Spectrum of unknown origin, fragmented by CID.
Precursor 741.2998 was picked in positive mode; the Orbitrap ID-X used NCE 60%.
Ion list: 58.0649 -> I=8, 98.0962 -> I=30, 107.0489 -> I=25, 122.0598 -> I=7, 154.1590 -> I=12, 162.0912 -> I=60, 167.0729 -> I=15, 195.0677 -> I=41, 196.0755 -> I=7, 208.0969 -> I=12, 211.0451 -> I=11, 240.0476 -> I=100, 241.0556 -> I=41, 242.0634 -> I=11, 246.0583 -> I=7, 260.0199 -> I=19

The [M+H]+ assignment implies a neutral mass of 741.2998 - 1.0073 = 740.2925 Da.
We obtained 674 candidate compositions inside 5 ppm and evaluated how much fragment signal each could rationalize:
C30H45F5N8O4S2 0.0 ppm, 100%
C38H44N8O4S2 -0.2 ppm, 100%
C37H48N4O8S2 +1.6 ppm, 100%
Coverage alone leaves C37H48N4O8S2 and C38H44N8O4S2 tied. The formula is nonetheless C37H48N4O8S2 (+1.6 ppm, RDBE 16).
MS2 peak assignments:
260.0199 C13H10NOS2+, loss of C24H39N3O7
242.0634 C14H12NOS+, loss of C23H37N3O7S
240.0476 C14H10NOS+, loss of C23H39N3O7S
208.0969 C11H14NO3+, loss of C26H35N3O5S2
162.0912 C10H12NO+, loss of C27H37N3O7S2
154.1590 C10H20N+, loss of C27H29N3O8S2
107.0489 C7H7O+, loss of C30H42N4O7S2
98.0962 C6H12N+, loss of C31H37N3O8S2
58.0649 C3H8N+, loss of C34H41N3O8S2
So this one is Odevixibat, C37H48N4O8S2, with SMILES CCCCC1(CCCC)CN(c2ccccc2)c2cc(SC)c(OCC(=O)NC(C(=O)NC(CC)C(=O)O)c3ccc(O)cc3)cc2S(=O)(=O)N1.
